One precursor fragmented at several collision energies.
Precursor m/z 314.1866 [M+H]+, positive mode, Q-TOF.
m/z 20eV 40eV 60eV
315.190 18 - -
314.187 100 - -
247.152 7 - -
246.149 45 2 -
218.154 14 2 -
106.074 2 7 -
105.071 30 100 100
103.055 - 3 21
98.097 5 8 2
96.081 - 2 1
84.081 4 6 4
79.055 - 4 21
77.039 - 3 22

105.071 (C8H9+) becomes the base peak at high energy, while 314.187 (C18H24N3O2+) holds that role at low energy.
FRAGMENTS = 246.149 C15H20NO2+, 218.154 C14H20NO+, 105.071 C8H9+, 103.055 C8H7+, 79.055 C6H7+, 77.039 C6H5+
FORMULA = C18H23N3O2
SMILES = C1CC(n2ccnc2)CN(C(=O)COCCc2ccccc2)C1
NAME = 1-[3-(1H-imidazol-1-yl)piperidin-1-yl]-2-(2-phenylethoxy)ethan-1-one
